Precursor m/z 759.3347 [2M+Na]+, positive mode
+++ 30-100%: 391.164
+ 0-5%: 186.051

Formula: C21H24N2O4. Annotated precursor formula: C42H48N4NaO8+. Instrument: Bruker timsTOF Pro 2. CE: 20/40/60 eV combined. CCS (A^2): 252.5.
